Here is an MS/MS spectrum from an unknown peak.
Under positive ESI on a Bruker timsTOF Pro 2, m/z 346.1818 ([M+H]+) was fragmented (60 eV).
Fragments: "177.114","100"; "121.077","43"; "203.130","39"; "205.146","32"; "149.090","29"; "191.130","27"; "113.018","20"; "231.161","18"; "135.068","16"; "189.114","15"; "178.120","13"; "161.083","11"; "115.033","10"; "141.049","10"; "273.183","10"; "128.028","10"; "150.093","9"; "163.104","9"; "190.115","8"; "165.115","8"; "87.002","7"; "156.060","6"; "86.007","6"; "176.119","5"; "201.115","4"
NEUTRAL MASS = 345.1736
PRECURSOR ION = C16H24N7S+
FRAGMENTS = 205.146 C11H17N4+; 203.130 C11H15N4+; 177.114 C9H13N4+
FORMULA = C16H23N7S
RDBE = 9
GROUPS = aniline nitrogen, pyrrolidine, pyrimidine
SMILES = Cc1nsc(N2CCCN(c3cc(N4CCCC4)ncn3)CC2)n1
NAME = 1-(3-methyl-1,2,4-thiadiazol-5-yl)-4-[6-(pyrrolidin-1-yl)pyrimidin-4-yl]-1,4-diazepane
